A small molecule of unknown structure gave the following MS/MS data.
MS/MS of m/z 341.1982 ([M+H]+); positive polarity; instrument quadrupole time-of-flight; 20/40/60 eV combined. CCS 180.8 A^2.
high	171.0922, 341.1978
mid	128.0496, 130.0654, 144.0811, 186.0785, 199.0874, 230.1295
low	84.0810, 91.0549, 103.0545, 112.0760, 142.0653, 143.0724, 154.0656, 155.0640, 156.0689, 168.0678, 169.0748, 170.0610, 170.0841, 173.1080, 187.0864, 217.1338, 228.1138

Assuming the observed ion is [M+H]+, M is 341.1982 - 1.0073 = 340.1909 Da.
Of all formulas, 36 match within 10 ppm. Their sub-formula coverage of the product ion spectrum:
C12H24N10S +0.9 ppm, 64%
C19H24N4O2 +2.9 ppm, 96%
C12H21FN10O +7.5 ppm, 79%
C14H22F2N8 -7.7 ppm, 66%
C24H24N2 -8.9 ppm, 64%
The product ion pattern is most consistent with C19H24N4O2 (mass error +2.9 ppm, RDBE 10).
MS2 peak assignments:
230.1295 C13H16N3O+, loss of C6H9NO
199.0874 C12H11N2O+, loss of C7H14N2O
186.0785 C11H10N2O+, loss of C8H15N2O
171.0922 C11H11N2+, loss of C8H14N2O2
156.0689 C10H8N2+, loss of C9H17N2O2
130.0654 C9H8N+, loss of C10H17N3O2
128.0496 C9H6N+, loss of C10H19N3O2
Product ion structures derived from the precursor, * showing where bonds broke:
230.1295 *N(C)C(=O)c1cc(N(C)C)nc2ccccc12
199.0874 *C(=O)c1cc(N(C)C)nc2ccccc12
171.0922 *c1cc(N(C)C)nc2ccccc12
130.0654 *c1cc(*)c2ccccc2n1
Compound: 2-(dimethylamino)-N-methyl-N-(1-methyl-6-oxopiperidin-3-yl)quinoline-4-carboxamide. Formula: C19H24N4O2. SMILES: C(=O)(c1cc(N(C)C)nc2ccccc12)N(C)C1CCC(=O)N(C)C1.
